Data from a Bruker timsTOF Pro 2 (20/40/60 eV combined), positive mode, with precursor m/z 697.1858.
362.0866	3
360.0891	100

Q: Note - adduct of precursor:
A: [2M+Na]+
Q: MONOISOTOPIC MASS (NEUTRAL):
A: 337.0993
Q: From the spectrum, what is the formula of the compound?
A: C16H17ClFN3O2
Q: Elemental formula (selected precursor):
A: C32H34Cl2F2N6NaO4+
